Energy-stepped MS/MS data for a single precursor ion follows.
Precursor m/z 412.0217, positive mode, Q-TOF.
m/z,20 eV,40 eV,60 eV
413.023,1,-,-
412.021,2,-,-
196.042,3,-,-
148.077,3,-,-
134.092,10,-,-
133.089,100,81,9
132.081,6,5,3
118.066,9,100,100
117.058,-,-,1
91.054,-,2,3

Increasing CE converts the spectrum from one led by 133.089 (C9H11N+) to one led by 118.066 (C8H8N+).
1. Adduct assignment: [M+H]+
2. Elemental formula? C17H18BrNO4S
3. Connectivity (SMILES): COc1cc(S(=O)(=O)N2c3ccccc3CC2C)c(OC)cc1Br
